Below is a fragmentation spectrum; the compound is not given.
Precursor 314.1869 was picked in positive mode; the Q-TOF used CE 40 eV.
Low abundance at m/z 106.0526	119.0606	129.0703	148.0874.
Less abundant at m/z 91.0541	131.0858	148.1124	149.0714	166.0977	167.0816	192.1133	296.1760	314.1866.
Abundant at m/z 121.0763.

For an [M+H]+ ion, the uncharged species has mass 314.1869 - 1.0073 = 313.1796 Da.
Tolerance 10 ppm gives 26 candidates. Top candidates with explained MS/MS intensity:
C18H23N3O2 +1.9 ppm, 100%
C13H24ClN7 +4.6 ppm, 96%
C11H20FN9O +6.8 ppm, 97%
Chosen: C18H23N3O2. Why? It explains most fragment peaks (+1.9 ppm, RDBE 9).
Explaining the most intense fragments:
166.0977 C8H12N3O+, loss of C10H12O
149.0714 C8H9N2O+, loss of C10H15NO
131.0858 C10H11+, loss of C8H13N3O2
121.0763 C7H9N2+, loss of C11H15NO2
91.0541 C7H7+, loss of C11H17N3O2; benzyl/tropylium
Everything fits CC(NC(=O)C1CCn2ccnc2C1)C(O)Cc1ccccc1, a C18H23N3O2 molecule.
